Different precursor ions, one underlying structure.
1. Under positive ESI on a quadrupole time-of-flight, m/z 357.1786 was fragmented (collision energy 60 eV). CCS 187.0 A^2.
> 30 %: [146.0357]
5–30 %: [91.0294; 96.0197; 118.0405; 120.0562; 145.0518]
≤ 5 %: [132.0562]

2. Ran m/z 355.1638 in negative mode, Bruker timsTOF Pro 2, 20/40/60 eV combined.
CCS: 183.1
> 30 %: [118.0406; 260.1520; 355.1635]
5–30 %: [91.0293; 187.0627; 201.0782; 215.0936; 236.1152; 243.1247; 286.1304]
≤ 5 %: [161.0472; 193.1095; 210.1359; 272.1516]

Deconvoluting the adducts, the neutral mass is 356.1713 from 357.1786 as [M+H]+; 356.1711 from 355.1638 as [M-H]-.
- Give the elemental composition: C16H20N8O2
- Note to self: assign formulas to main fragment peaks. from the [M-H]- precursor, 286.1304 C14H16N5O2-, 260.1520 C13H18N5O-, 243.1247 C13H15N4O-, 215.0936 C11H11N4O-, 118.0406 C6H4N3-
- Name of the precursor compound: N-[(3R)-4-methyl-1-[(1H-1,2,3-triazol-4-yl)formamido]pentan-3-yl]imidazo[1,2-b]pyridazine-3-carboxamide
- SMILES: O=C(NCCC(NC(=O)c1cnc2cccnn12)C(C)C)c1c[nH]nn1
